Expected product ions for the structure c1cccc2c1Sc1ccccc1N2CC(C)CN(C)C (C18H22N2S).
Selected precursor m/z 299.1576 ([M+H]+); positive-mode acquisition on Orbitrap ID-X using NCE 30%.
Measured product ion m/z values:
mz,intensity,formula
299.1579,9,C18H23N2S+
254.0995,3,C16H16NS+
212.0528,14,C13H10NS+
100.1119,100,C6H14N+
58.0650,75,C3H8N+
